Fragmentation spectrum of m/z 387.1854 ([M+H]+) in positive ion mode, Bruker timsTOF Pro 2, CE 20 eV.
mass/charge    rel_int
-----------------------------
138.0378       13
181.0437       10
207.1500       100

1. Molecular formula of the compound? C20H26N4O2S
2. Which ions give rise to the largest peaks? 207.1500 C12H19N2O+, 181.0437 C8H9N2OS+, 138.0378 C7H8NS+
3. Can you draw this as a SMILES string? O=C(NC(c1nccs1)C1CC1)N1CCN(CCOc2ccccc2)CC1
